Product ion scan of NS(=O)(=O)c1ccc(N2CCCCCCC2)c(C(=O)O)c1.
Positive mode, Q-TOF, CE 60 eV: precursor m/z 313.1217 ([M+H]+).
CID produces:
intense (30-100%): [211.018 [C8H7N2O3S+] 131.037 [C8H5NO+] 130.066 [C9H8N+]]
moderate (5-30%): [75.024 [C6H3+] 158.061 [C10H8NO+] 117.058 [C8H7N+] 120.045 [C7H6NO+] 108.045 [C6H6NO+]]
Collision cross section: 173.5
